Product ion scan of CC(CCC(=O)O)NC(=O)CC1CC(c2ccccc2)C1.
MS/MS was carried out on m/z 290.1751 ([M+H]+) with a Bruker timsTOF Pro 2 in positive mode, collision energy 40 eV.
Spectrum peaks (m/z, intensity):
strong (>30%): 100.0763 [C5H10NO+] 91.0548 [C7H7+]
medium (5-30%): 155.0860 [C12H11+] 101.0606 [C5H9O2+] 83.0495 [C5H7O+]
weak (<5%): 153.0695 [C12H9+] 129.0704 [C10H9+] 118.0872 [C5H12NO2+] 117.0704 [C9H9+] 105.0702 [C8H9+] 67.0544 [C5H7+]
